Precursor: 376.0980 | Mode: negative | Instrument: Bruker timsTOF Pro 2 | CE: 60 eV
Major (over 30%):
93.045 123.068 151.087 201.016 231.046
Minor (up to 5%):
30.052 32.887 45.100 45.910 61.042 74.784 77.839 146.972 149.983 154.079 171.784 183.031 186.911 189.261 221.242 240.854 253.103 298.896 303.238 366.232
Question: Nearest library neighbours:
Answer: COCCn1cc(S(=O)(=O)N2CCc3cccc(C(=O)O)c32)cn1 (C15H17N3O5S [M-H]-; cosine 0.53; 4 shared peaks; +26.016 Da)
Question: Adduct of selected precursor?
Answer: [M-H]-
Question: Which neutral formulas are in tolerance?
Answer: C25H15NO3 (+0.2 ppm), C17H19N3O5S (+1.9 ppm), C18H20NO6P (+6.5 ppm), C11H24ClN3O7S (+7.8 ppm), C9H17F6N3O6 (+8.3 ppm); 122 CHNOPSFCl formulas within 10 ppm
Question: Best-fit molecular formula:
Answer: C17H19N3O5S
Question: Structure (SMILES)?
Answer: C(=O)(O)c1cccc2c1N(S(=O)(=O)c1cnn(C3CCOCC3)c1)CC2
